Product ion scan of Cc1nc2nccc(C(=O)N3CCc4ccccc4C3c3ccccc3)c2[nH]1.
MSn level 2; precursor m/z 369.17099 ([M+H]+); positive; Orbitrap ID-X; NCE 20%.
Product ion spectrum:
159.06643 3
177.07706 87
193.10115 61
351.16019 11
369.17027 100
